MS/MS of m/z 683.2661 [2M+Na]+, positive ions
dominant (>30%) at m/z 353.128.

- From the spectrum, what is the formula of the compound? C18H19FN2O3
- Proposed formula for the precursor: C36H38F2N4NaO6+
- Major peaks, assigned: 353.128 C18H19FN2NaO3+
- Instrument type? Bruker timsTOF Pro 2
- Collision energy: 20/40/60 eV combined
- CCS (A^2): 268.5
